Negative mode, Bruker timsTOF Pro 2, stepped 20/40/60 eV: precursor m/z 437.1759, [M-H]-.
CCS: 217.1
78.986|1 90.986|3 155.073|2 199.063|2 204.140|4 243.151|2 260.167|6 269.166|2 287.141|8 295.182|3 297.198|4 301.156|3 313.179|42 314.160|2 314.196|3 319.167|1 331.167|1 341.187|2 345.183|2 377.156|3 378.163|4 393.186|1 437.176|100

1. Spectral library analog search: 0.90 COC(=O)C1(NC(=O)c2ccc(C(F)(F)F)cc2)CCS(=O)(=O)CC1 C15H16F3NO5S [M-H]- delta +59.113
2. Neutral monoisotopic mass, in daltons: 438.1825
3. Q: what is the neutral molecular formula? C21H30N2O6S
4. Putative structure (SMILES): COC(=O)C1(NC(=O)c2ccc(CN3CC(C)OC(C)C3)cc2)CCS(=O)(=O)CC1
5. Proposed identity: methyl 4-{4-[(2,6-dimethylmorpholin-4-yl)methyl]benzamido}-1,1-dioxo-1lambda6-thiane-4-carboxylate
